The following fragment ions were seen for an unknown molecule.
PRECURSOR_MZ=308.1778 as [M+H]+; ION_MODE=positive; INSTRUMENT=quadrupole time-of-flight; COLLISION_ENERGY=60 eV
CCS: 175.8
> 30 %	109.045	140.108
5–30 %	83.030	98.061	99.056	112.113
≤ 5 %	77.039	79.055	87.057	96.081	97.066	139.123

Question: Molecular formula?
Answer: C16H22FN3O2
Question: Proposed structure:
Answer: O=C(NCCN1CCCCCC1=O)NCc1ccc(F)cc1
